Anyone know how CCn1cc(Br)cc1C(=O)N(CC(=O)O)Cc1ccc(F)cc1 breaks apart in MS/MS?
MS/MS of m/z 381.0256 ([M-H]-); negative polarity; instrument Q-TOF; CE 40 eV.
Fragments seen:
{"data": [[78.9191,282],[109.0456,50],[136.0562,28],[143.9449,1000],[149.0276,50],[164.0514,104],[198.9508,23],[200.9684,22],[263.9828,21],[290.9945,39],[309.0063,76]]}
CCS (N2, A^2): 181.7
